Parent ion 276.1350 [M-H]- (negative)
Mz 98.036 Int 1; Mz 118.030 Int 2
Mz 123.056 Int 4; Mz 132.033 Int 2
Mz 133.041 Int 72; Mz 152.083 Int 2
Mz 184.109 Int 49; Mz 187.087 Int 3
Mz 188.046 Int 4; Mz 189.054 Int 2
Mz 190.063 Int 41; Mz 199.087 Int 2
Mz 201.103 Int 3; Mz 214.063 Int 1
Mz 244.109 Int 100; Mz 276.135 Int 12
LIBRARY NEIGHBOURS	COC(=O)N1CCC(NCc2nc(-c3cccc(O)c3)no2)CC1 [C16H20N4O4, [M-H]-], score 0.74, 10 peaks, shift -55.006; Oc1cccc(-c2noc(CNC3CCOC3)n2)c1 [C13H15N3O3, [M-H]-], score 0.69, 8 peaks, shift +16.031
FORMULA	C14H19N3O3
PRECURSOR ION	C14H18N3O3-
SMILES	CCC(COC)NCc1nc(-c2cccc(O)c2)no1
INSTRUMENT	Bruker timsTOF Pro 2
COLLISION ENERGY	20 eV
CCS	173.2
